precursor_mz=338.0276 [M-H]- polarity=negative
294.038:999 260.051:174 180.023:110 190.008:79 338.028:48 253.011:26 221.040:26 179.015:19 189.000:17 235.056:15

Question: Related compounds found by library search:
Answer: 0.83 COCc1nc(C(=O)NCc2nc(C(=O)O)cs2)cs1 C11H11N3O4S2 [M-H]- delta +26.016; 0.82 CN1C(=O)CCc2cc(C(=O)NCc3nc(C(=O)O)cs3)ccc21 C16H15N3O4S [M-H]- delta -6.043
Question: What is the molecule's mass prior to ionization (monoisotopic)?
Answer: 339.0347
Question: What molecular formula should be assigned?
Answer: C13H13N3O4S2
Question: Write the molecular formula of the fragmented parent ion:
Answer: C13H12N3O4S2-
Question: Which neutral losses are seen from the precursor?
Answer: CO2 (carbon dioxide) to 294.038
Question: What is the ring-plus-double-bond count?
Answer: 9
Question: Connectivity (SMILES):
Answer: O=C(O)c1csc(CNC(=O)c2csc(C3CCCO3)n2)n1
Question: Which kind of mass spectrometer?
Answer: Bruker timsTOF Pro 2
Question: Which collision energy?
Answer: 20 eV
Question: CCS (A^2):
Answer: 249.2
